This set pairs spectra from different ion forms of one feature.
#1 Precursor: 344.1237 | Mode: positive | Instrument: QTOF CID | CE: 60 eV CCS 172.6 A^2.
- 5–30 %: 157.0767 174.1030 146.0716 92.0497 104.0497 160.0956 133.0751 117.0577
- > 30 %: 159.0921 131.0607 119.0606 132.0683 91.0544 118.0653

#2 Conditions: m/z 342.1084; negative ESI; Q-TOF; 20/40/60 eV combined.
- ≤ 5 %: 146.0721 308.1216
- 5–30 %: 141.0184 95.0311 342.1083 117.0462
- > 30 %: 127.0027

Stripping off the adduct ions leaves 343.1164 from 344.1237 as [M+H]+; 343.1157 from 342.1084 as [M-H]-.
Formula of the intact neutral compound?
C18H18FN3OS
Main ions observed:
from the [M-H]- precursor, 141.0184 C7H6FS-, 127.0027 C6H4FS-, 117.0462 C7H5N2-, 95.0311 C6H4F-
Can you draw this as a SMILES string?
CCn1c(CNC(=O)CSc2ccc(F)cc2)nc2ccccc21
